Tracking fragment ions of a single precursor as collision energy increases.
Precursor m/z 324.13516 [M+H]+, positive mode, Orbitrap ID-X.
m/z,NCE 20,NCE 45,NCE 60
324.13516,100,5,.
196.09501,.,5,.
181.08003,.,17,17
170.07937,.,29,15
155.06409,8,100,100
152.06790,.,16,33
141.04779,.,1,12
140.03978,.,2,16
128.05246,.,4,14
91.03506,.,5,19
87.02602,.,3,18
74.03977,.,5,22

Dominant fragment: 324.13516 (C13H21F3N3OS+) at low energy, 155.06409 (C7H11N2S+) at high energy.
FRAGMENTS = 170.07937 C6H11F3NO+; 155.06409 C7H11N2S+; 152.06790 C6H9F3N+; 141.04779 C6H9N2S+; 140.03978 C6H8N2S+; 91.03506 C4H5F2+
FORMULA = C13H20F3N3OS
SMILES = CCc1cnc(N2CCN(CC(C)(O)C(F)(F)F)CC2)s1
